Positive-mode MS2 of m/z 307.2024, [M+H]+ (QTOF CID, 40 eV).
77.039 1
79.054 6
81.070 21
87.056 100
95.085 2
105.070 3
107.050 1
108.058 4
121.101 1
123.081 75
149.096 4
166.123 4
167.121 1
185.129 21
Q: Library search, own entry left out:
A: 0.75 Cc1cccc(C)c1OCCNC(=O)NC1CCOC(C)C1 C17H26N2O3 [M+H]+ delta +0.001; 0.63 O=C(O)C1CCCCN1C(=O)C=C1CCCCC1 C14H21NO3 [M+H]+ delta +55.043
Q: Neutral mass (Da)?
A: 306.1943
Q: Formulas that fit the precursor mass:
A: C17H26N2O3 (+2.6 ppm), C15H28F2N2S (+3.3 ppm), C12H27ClN6O (+5.3 ppm), C14H30N2O3S (-8.5 ppm); 14 CHNOPSFCl formulas within 10 ppm
Q: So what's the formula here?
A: C17H26N2O3
Q: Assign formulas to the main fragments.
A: 185.129 C9H17N2O2+; 166.123 C10H16NO+; 149.096 C10H13O+; 123.081 C8H11O+; 108.058 C7H8O+; 87.056 C3H7N2O+; 81.070 C6H9+; 79.054 C6H7+
Q: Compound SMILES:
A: Cc1cc(C)cc(OCCNC(=O)NC2CCC(O)CC2)c1
